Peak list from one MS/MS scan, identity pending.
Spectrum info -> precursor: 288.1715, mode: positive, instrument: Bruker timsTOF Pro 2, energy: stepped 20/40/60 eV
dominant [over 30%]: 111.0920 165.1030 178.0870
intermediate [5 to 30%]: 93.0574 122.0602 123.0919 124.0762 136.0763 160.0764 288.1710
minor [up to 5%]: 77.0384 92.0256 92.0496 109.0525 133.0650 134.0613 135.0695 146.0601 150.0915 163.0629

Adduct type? [M+H]+. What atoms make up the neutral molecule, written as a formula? C16H21N3O2. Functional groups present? amide; methoxy; benzene ring; pyrazole. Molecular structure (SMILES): COc1ccc(NC(=O)CCn2nc(C)c(C)c2C)cc1.
